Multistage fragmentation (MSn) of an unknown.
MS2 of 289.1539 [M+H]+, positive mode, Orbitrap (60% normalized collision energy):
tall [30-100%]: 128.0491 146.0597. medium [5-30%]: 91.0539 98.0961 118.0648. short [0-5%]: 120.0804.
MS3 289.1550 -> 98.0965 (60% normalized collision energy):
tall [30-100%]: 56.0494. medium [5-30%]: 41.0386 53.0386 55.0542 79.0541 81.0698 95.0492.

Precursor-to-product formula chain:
C16H21N2O3+ -(C10H9NO3)-> C6H12N+
Which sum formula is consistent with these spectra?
C16H20N2O3
Output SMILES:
O=C(NC1(C(=O)O)CCCCC1)N1CCc2ccccc21
